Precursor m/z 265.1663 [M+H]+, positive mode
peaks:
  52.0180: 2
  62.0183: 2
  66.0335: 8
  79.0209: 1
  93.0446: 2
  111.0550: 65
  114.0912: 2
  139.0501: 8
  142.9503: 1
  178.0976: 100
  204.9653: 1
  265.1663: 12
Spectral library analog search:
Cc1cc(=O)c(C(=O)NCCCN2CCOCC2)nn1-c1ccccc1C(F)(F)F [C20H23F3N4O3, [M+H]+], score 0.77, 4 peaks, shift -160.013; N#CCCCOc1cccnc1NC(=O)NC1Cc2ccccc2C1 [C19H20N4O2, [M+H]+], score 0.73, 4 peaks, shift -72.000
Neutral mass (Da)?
264.1586
What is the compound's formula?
C13H20N4O2
For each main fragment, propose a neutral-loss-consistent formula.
178.0976 C9H12N3O+, 111.0550 C5H7N2O+, 66.0335 C4H4N+
Structure, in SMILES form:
Cc1cnc(C(=O)N(C)CCN2CCOCC2)cn1
What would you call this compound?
N,5-dimethyl-N-[2-(morpholin-4-yl)ethyl]pyrazine-2-carboxamide
Which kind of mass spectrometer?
Orbitrap ID-X
CE:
NCE 20/30/60 merged
